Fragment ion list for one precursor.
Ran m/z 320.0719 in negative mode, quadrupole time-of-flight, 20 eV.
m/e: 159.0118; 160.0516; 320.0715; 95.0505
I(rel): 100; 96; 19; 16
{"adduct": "[M-H]-", "formula": "C14H15N3O4S", "smiles": "Cc1cc(S(=O)(=O)N2c3ncccc3NC(=O)C2C)c(C)o1", "name": "4-[(2,5-dimethylfuran-3-yl)sulfonyl]-3-methyl-1H,2H,3H,4H-pyrido[2,3-b]pyrazin-2-one"}
